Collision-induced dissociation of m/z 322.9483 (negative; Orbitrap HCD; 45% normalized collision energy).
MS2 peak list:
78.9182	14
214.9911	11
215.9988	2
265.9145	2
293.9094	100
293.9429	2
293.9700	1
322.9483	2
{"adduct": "[M-H]-", "neutral_mass": "323.9568", "formula": "C12H9BrN2O2S", "fragments": "293.9094 C10H3BrN2O2S-; 214.9911 C10H3N2O2S-; 78.9182 Br-", "smiles": "c1(OCC)c(Br)ccc2c1sc1nc[nH]c(=O)c12"}
